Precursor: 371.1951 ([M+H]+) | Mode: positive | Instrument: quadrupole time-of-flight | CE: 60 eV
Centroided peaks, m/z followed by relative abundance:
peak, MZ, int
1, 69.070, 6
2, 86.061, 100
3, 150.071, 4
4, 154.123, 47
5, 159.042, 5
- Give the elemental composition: C19H25F3N2O2
- Assigned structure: c1ccc(C(F)(F)F)c(CN(C)C(=O)C2COCCN2CC2CCC2)c1
